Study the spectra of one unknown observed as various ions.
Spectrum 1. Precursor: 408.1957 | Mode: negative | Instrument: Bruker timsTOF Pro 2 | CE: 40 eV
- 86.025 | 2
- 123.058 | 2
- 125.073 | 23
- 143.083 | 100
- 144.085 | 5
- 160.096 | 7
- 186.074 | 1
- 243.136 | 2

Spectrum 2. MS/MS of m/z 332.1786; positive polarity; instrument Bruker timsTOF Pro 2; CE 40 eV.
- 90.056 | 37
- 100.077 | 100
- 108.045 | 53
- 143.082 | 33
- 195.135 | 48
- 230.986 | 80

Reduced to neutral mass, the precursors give 363.1975 from 408.1957 as [M+HCOO]-; 363.1975 from 332.1786 as [M+H-CH3OH]+.
Write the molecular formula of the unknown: C16H27F2N3O4. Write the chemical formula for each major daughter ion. from the [M+H-CH3OH]+ precursor, 143.082 C6H11N2O2+; 108.045 C6H6NO+; 100.077 C5H10NO+; 90.056 C3H8NO2+. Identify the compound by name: N4-{[4-(difluoromethyl)-1-methoxycyclohexyl]methyl}-6-methylmorpholine-2,4-dicarboxamide. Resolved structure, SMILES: N(CC1(OC)CCC(C(F)F)CC1)C(=O)N1CC(C)OC(C(N)=O)C1.
